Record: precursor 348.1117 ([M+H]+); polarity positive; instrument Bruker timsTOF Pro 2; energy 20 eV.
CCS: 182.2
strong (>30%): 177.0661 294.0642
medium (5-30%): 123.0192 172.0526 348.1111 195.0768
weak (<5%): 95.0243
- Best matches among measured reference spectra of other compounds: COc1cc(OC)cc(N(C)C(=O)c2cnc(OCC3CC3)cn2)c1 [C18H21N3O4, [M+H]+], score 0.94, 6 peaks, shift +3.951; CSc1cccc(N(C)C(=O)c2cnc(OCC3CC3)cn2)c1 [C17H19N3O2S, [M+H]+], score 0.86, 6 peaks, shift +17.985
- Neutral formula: C17H18ClN3O3
- Inferred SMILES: c1cc(OC)c(N(C)C(=O)c2cnc(OCC3CC3)cn2)cc1Cl
- Name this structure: N-(5-chloro-2-methoxyphenyl)-5-(cyclopropylmethoxy)-N-methylpyrazine-2-carboxamide
